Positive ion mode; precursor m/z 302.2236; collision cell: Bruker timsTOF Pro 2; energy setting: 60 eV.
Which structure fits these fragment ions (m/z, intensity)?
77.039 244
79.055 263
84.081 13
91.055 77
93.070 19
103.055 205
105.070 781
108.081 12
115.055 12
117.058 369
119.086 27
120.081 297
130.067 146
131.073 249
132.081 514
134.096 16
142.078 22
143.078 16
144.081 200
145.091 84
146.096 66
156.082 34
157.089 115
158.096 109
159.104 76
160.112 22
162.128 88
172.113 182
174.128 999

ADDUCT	[M+H]+
NEUTRAL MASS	301.2154
PRECURSOR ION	C18H28N3O+
FRAGMENTS	174.128 C12H16N+, 132.081 C9H10N+, 120.081 C8H10N+, 117.058 C8H7N+, 105.070 C8H9+
DIAGNOSTIC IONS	77.039 = phenyl
FORMULA	C18H27N3O
RDBE	7
GROUPS	aniline nitrogen; urea; benzene ring; pyrrolidine
SMILES	C1CC(N(C)C(=O)NCc2ccc(C)cc2N2CCCC2)C1
